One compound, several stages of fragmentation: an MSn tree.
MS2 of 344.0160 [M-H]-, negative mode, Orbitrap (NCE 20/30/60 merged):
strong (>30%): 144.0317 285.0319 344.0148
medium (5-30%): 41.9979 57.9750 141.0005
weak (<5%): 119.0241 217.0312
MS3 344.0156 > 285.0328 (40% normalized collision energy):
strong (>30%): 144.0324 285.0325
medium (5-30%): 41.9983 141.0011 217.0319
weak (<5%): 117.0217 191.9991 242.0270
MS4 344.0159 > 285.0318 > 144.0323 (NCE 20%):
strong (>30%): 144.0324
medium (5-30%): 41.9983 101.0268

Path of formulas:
C15H10N3O3S2- -(CHNS)-> C14H9N2O3S-
Q: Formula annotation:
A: C15H11N3O3S2
Q: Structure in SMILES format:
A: O=C(Nc1nncs1)c1ccc(S(=O)(=O)c2ccccc2)cc1
